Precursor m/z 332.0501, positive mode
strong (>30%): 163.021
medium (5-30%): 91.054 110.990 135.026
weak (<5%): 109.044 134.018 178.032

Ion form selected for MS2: [M+H]+
What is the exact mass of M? 331.0434
Formulas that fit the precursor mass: C17H14ClNO2S (-1.7 ppm), C18H9N3O2S (+3.9 ppm), C10H10F5N3O2S (+4.3 ppm); 45 CHNOPSFCl formulas within 5 ppm
Which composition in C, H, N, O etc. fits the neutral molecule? C17H14ClNO2S
Assign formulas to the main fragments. 163.021 C9H7OS+, 135.026 C8H7S+, 91.054 C7H7+
Top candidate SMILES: O=C(Cc1ccccc1Cl)NCc1ccc(-c2cccs2)o1
MS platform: Orbitrap ID-X
Energy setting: NCE 20/30/60 merged
